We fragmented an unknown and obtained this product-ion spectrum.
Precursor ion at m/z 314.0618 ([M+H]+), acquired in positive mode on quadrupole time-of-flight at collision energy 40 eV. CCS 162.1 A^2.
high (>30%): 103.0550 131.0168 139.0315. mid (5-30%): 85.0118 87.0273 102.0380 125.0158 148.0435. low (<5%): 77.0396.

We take [M+H]+, so the intact neutral weighs 314.0618 - 1.0073 = 313.0545 Da.
Taking C14H16ClNO3S from the 70 candidates at 10 ppm (+1.9 ppm error, RDBE 7).
Proposed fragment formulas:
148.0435 C5H10NO2S+, loss of C9H7ClO
139.0315 C8H8Cl+, loss of C6H9NO3S
131.0168 C5H7O2S+, loss of C9H10ClNO
125.0158 C7H6Cl+, loss of C7H11NO3S; chlorobenzyl
103.0550 C8H7+, loss of C6H10ClNO3S
102.0380 C4H8NS+, loss of C10H9ClO3
87.0273 C4H7S+, loss of C10H10ClNO3
85.0118 C4H5S+, loss of C10H12ClNO3
Likely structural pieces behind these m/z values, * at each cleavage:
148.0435 *NC1(C(=O)O)CCSC1
139.0315 *CCc1ccccc1Cl
131.0168 *C1(C(=O)O)CCSC1
125.0158 *Cc1ccccc1Cl
Formula C14H16ClNO3S - structure O=C(CCc1ccccc1Cl)NC1(C(=O)O)CCSC1.
